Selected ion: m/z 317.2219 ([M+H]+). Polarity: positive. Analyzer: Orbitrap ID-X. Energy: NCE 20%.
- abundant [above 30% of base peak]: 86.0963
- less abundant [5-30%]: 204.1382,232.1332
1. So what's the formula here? C19H28N2O2
2. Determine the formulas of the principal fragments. 232.1332 C14H18NO2+; 204.1382 C13H18NO+; 86.0963 C5H12N+
3. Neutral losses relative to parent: C5H11N (piperidine) to 232.1332
4. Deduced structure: CC(C)CC(NC(=O)Cc1ccccc1)C(=O)N1CCCCC1
